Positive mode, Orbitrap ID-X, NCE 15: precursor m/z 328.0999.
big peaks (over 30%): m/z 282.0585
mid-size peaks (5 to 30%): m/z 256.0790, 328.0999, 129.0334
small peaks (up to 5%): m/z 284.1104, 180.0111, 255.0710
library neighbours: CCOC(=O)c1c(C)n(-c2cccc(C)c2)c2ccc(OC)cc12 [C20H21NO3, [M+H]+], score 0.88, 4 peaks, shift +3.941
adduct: [M+H]+
candidate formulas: C18H17NO3S (-0.9 ppm), C9H19FN5O3PS (-1.2 ppm), C7H17ClF3N5O4 (+1.6 ppm), C16H11F2N5O (-1.7 ppm), C12H18N5O2PS (+2.3 ppm); 31 CHNOPSFCl formulas within 5 ppm
formula: C18H17NO3S
fragments: 282.0585 C16H12NO2S+; 256.0790 C15H14NOS+; 129.0334 C9H5O+
neutral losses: C2H6O (ethanol) to 282.0585
smiles: CCOC(=O)c1c(NC(=O)C#Cc2ccccc2)sc(C)c1C
